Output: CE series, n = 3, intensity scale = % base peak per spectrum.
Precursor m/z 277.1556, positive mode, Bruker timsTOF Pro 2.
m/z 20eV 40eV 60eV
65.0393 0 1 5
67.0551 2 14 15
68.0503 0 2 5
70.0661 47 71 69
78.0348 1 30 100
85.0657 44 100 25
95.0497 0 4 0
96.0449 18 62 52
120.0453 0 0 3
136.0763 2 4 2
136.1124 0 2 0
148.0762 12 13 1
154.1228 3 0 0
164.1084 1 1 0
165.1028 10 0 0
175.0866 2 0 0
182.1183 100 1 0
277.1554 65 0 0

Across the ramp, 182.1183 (C10H16NO2+) is the base peak at the low end and 78.0348 (C5H4N+) at the high end.
{"adduct": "[M+H]+", "fragments": "182.1183 C10H16NO2+, 165.1028 C9H13N2O+, 148.0762 C9H10NO+, 96.0449 C5H6NO+, 85.0657 C5H9O+, 78.0348 C5H4N+, 70.0661 C4H8N+, 67.0551 C5H7+", "formula": "C15H20N2O3", "smiles": "CC1CCC(C(=O)N2CCC(Oc3ccccn3)C2)O1"}
